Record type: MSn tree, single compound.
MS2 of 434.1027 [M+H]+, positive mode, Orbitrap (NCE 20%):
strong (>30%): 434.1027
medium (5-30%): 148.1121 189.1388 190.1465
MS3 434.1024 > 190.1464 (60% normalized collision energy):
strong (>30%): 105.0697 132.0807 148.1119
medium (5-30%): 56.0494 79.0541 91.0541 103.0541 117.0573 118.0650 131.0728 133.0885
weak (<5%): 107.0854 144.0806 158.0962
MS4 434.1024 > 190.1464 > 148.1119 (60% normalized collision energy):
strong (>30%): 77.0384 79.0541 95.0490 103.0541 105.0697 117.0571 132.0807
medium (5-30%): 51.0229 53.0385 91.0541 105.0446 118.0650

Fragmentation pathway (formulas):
C20H24N3O2S3+ -(C8H6NO2S3)-> C12H18N2+ -(C2H4N)-> C10H14N+
Q: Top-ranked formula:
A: C20H23N3O2S3
Q: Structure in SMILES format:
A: Cc1csc(-c2csc(S(=O)(=O)N3CCN(c4cccc(C)c4C)CC3)c2)n1
Q: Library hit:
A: 1-(2,3-DIMETHYLPHENYL)-4-{[4-(4-METHYL-1,3-THIAZOL-2-YL)THIOPHEN-2-YL]SULFONYL}PIPERAZINE
